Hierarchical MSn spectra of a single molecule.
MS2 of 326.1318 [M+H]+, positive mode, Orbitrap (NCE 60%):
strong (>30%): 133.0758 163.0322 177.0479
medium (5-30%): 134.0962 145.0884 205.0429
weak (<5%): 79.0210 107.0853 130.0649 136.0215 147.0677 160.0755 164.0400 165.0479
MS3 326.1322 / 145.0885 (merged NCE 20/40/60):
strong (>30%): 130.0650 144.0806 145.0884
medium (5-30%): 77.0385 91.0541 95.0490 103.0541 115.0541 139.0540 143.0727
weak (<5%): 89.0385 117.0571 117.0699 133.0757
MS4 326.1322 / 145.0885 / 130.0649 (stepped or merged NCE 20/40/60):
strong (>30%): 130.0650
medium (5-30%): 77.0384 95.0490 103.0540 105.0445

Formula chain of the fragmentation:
C18H20N3OS+, minus C8H9N2OS gives C10H11N+, minus CH3 gives C9H8N+
FORMULA	C18H19N3OS
SMILES	c12cc(C)ccc1nc(SCC(=O)Nc1ccc(C)c(C)c1)[nH]2
NAME	N-(3,4-dimethylphenyl)-2-[(5-methyl-1H-benzimidazol-2-yl)sulfanyl]acetamide
